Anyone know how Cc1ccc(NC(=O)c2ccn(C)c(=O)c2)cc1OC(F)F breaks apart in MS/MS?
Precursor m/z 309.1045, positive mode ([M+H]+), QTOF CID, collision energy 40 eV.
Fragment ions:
abundant, >30%: [80.0496 108.0452 109.0527 136.0401 198.0824 199.0871 213.1026 241.0970]
less abundant, 5-30%: [79.0542 144.0819 156.0812 172.0764 184.0686 185.1076 200.0706 226.0745]
CCS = 163.0
